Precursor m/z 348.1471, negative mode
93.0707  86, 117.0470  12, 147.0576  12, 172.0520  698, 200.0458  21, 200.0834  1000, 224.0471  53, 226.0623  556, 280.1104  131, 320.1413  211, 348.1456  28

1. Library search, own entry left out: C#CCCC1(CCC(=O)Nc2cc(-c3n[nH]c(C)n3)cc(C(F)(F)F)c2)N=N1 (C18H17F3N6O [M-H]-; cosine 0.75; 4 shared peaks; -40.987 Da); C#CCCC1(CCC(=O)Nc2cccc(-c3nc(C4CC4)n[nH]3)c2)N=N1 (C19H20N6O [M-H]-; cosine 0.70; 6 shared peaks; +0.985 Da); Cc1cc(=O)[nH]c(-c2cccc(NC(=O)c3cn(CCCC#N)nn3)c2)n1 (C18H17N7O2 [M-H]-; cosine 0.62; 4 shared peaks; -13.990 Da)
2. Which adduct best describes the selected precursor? [M-H]-
3. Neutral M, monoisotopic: 349.1539
4. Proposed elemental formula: C19H19N5O2
5. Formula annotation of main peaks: 320.1413 C19H18N3O2-; 280.1104 C16H14N3O2-; 226.0623 C12H8N3O2-; 200.0834 C11H10N3O-; 172.0520 C9H6N3O-
6. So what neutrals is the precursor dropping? N2 (nitrogen) to 320.1413
7. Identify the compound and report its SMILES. C#CCCC1(CCC(=O)Nc2ccc3nc4n(c(=O)c3c2)CCC4)N=N1
8. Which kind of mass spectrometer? Bruker timsTOF Pro 2
9. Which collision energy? 20/40/60 eV combined
10. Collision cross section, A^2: 191.1
